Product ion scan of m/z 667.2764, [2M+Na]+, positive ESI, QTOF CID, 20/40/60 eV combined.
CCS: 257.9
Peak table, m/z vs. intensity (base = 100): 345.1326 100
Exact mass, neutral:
322.1430
MolecularFormula:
C18H18N4O2
